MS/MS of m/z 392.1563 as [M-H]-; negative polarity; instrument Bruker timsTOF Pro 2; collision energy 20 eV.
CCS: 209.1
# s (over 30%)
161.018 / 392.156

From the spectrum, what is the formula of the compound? C21H23N5OS
SMILES: CN1CCN(Cc2cccc(NC(=O)c3cnc(-c4ccncc4)s3)c2)CC1
